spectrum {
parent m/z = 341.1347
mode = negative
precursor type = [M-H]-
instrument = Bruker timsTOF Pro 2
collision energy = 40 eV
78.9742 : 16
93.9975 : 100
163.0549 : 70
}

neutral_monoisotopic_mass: 342.1413. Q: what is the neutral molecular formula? C16H23FN2O3S. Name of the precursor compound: {1-[4-(3-fluorophenyl)-3-methylbutanoyl]pyrrolidin-2-yl}methanesulfonamide. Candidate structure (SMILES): CC(CC(=O)N1CCCC1CS(N)(=O)=O)Cc1cccc(F)c1.
